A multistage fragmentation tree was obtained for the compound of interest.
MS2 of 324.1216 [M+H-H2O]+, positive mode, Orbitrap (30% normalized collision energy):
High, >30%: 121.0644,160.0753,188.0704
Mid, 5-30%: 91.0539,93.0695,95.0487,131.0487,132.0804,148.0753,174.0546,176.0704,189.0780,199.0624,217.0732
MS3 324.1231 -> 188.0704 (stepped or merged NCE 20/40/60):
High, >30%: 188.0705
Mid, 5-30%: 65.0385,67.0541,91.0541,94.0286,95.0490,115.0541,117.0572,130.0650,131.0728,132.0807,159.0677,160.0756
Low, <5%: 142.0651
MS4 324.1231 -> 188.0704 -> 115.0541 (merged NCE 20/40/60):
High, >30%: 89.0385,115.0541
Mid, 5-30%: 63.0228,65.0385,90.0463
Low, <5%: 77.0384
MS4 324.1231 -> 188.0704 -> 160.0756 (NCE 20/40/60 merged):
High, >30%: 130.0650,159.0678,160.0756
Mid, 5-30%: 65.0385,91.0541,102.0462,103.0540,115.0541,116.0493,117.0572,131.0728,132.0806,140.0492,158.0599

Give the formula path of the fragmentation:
C19H18NO4+ -(C8H8O2)-> C11H10NO2+ -(C2H3NO2)-> C9H7+
C19H18NO4+ -(C8H8O2)-> C11H10NO2+ -(CO)-> C10H10NO+
Q: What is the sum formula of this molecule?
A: C19H19NO5
Q: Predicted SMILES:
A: c1occc1C(O)(CNC(=O)COc1ccccc1C)c1ccco1
